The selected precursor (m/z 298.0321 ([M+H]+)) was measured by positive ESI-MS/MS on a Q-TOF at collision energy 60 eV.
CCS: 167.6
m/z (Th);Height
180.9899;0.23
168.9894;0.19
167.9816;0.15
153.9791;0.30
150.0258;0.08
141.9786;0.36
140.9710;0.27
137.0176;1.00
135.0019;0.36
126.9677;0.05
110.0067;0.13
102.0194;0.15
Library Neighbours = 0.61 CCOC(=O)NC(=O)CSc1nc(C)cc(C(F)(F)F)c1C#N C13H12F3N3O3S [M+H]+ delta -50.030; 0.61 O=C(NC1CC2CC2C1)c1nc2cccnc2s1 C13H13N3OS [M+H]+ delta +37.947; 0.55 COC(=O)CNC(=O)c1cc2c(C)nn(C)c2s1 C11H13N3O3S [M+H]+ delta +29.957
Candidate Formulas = C13H6F3NO4 (-0.2 ppm), C8H12NO9P (-0.5 ppm), C11H11N3O3S2 (+2.2 ppm), C10H16ClNO3S2 (-4.0 ppm), C14H2F3N5 (-4.7 ppm); 58 CHNOPSFCl formulas within 10 ppm
Formula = C11H11N3O3S2
Fragments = 180.9899 C7H5N2S2+; 168.9894 C6H5N2S2+; 137.0176 C6H5N2S+; 135.0019 C6H3N2S+; 102.0194 C3H4NO3+
Smiles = CCOC(=O)NC(=O)CSc1ncnc2ccsc12
Name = ethyl N-(2-{thieno[3,2-d]pyrimidin-4-ylsulfanyl}acetyl)carbamate
